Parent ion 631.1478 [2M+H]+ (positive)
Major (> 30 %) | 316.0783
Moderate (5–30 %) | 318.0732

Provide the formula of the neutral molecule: C12H17N3O3S2. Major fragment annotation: 316.0783 C12H18N3O3S2+. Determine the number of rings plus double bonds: 6. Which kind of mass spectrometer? Bruker timsTOF Pro 2. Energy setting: 20 eV. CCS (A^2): 226.6.
